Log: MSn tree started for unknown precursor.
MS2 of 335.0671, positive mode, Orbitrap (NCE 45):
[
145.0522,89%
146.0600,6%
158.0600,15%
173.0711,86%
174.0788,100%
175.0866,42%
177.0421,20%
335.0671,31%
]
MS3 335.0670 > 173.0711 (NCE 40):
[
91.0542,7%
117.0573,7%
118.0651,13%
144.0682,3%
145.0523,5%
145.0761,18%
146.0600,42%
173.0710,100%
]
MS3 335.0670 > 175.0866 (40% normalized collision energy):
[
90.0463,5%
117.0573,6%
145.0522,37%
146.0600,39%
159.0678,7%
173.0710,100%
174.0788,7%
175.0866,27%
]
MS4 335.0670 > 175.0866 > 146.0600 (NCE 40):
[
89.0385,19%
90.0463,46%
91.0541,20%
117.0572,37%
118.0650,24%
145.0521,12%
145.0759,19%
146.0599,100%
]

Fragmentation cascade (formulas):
C13H14F3N2O3S+ -(C3H5F3O2S)-> C10H9N2O+
C13H14F3N2O3S+ -(C3H3F3O2S)-> C10H11N2O+ -(CH3N)-> C9H8NO+
Adduct: [M+H]+
Formula: C13H13F3N2O3S
Smiles: O=S(=O)(CCC(F)(F)F)NCc1cncc(-c2ccco2)c1
